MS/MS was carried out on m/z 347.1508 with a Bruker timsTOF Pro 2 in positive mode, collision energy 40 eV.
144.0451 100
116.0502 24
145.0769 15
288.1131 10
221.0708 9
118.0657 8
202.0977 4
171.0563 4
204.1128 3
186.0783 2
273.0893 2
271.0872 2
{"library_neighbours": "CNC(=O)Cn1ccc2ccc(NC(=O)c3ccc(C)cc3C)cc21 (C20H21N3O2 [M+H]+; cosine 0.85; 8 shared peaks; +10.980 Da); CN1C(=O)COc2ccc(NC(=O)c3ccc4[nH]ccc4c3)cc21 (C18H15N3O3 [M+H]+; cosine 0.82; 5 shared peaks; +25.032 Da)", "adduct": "[M+H]+", "neutral_mass": "346.1430", "formula": "C20H18N4O2", "smiles": "c1cc(C(=O)Nc2ccc3ccn(CC(=O)NC)c3c2)cc2[nH]ccc12"}
